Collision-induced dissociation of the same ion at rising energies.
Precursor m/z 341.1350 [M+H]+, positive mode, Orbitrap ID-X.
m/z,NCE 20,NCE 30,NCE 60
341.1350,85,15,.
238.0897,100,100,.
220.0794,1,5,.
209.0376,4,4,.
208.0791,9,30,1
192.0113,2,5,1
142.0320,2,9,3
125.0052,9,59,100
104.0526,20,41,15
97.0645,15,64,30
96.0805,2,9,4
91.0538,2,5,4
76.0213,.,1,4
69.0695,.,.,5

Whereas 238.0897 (C12H16NO2S+) is the most intense fragment under gentle conditions, 125.0052 (C6H5OS+) prevails under harsh ones.
1. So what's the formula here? C16H24N2O2S2
2. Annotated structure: Cc1csc(C(=O)NCC2(N3CCSCC3)CCOCC2)c1
